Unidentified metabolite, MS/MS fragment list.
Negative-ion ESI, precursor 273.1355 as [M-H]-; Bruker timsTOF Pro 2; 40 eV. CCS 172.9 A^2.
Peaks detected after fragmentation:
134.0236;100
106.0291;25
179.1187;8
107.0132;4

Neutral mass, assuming [M-H]-: 273.1355 + 1.0073 = 274.1428 Da.
15 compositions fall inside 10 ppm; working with C14H18N4O2 (-0.7 ppm; RDBE 8).
Formulas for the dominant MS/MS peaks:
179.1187 C10H15N2O-, loss of C4H2N2O
106.0291 C6H4NO-, loss of C8H13N3O
Parts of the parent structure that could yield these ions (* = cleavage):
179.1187 *c1noc(CCCC2CCCC2)n1
With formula C14H18N4O2, the structure that explains the spectrum is O=c1cnc(-c2noc(CCCC3CCCC3)n2)c[nH]1.
Be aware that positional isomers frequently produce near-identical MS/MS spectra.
